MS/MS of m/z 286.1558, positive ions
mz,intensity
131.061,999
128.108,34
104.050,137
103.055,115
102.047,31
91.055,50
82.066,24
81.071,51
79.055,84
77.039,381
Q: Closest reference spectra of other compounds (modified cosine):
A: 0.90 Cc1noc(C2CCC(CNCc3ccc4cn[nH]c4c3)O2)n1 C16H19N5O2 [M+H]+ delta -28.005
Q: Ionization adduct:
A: [M+H]+
Q: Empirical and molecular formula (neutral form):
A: C16H19N3O2
Q: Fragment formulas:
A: 131.061 C8H7N2+; 104.050 C7H6N+; 77.039 C6H5+
Q: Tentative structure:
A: O=C(Cc1ccc2cn[nH]c2c1)N1CCC2(CCOC2)C1
Q: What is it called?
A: 2-(1H-indazol-6-yl)-1-{2-oxa-7-azaspiro[4.4]nonan-7-yl}ethan-1-one
Q: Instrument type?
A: Bruker timsTOF Pro 2
Q: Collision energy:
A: 60 eV
Q: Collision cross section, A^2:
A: 172.9
